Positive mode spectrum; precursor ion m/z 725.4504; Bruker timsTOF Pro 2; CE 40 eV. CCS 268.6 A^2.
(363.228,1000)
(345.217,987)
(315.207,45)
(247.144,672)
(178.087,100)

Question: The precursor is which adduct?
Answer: [2M+H]+
Question: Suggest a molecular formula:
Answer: C20H30N2O4
Question: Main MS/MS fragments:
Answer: 363.228 C20H31N2O4+, 345.217 C20H29N2O3+, 315.207 C19H27N2O2+, 247.144 C14H19N2O2+, 178.087 C10H12NO2+
Question: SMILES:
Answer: CC(C)Cc1cc(C(=O)N2CCCC2C2COCCC2(C)O)cc(O)n1
